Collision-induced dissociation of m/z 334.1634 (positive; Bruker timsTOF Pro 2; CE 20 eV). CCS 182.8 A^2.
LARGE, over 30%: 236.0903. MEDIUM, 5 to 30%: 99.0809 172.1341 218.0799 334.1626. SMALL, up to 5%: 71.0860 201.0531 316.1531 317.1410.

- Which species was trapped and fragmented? [M+H]+
- Which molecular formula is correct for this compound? C16H22F3NO3
- Formula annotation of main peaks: 236.0903 C10H13F3NO2+, 218.0799 C10H11F3NO+, 201.0531 C10H8F3O+, 172.1341 C9H18NO2+, 99.0809 C6H11O+
- Identify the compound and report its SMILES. CC(C)(C)CC(=O)NCC(O)COc1ccc(C(F)(F)F)cc1
- Best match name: N-{2-hydroxy-3-[4-(trifluoromethyl)phenoxy]propyl}-3,3-dimethylbutanamide
